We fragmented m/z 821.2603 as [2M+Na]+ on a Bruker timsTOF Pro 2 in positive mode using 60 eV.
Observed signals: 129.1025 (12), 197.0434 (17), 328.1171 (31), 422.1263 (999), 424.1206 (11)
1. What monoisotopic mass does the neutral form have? 399.1365
2. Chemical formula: C19H21N5O3S
3. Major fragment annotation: 328.1171 C17H15N5NaO+
4. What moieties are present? amide; sulfonamide; benzene ring; pyridine
5. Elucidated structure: CCS(=O)(=O)N1Cc2ccccc2CC1C(=O)NCc1nnc2ccccn12
